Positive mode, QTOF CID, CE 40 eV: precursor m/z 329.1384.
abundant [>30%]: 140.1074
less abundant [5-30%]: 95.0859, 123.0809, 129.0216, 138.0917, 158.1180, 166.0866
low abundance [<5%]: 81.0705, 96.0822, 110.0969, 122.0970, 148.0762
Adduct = [M+H]+
Formula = C14H21ClN4O3
Fragments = 140.1074 C8H14NO+, 138.0917 C8H12NO+, 129.0216 C5H6ClN2+
Groups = carboxylic acid, urea, piperidine, pyrazole, aryl chloride
Smiles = Cn1cc(Cl)c(CNC(=O)N2CCCCC2CCC(=O)O)n1
